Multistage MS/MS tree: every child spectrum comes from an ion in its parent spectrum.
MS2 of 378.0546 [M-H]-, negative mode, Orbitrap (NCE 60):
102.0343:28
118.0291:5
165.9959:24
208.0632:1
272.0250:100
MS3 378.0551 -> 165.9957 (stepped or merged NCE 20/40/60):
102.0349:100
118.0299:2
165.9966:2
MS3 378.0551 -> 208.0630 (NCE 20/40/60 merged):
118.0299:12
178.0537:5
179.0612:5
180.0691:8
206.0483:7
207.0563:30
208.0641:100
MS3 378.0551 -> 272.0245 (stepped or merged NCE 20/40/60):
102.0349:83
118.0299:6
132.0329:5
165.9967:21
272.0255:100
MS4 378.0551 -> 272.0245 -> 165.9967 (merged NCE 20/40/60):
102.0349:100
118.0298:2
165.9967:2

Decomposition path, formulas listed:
C19H12N3O4S- -(C12H8N2O2)-> C7H4NO2S-
C19H12N3O4S- -(C6H4NO)-> C13H8N2O3S- -(C6H4NO)-> C7H4NO2S-
formula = C19H13N3O4S
smiles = c1cc(NC2=NS(=O)(=O)c3ccccc32)ccc1OC(=O)c1cccnc1
